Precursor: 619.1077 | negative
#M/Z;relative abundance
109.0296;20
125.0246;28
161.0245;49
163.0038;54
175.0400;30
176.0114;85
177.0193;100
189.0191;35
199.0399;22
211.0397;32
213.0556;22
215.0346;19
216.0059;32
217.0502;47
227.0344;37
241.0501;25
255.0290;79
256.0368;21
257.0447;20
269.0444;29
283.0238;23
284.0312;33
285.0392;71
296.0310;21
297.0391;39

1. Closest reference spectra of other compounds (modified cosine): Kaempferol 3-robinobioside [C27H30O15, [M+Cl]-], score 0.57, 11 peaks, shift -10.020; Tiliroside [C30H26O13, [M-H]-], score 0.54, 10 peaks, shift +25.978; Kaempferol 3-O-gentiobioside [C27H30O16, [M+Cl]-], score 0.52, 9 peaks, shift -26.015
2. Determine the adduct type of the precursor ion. [M+HCOO]-
3. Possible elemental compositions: C30H22O12 (-2.8 ppm), C22H22F3N4O9P (+3.2 ppm), C20H24F5N4O6PS (+3.6 ppm); 449 CHNOPSFCl formulas within 5 ppm
4. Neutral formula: C30H22O12
5. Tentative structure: O=C1Oc2cc(O)c3c(c2C12c1c(O)cc(O)cc1OC2c1ccc(O)c(O)c1)OC(c1ccc(O)c(O)c1)C(O)C3
6. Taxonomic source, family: Pinaceae
7. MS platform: Orbitrap ID-X
8. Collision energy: 60% (normalized)
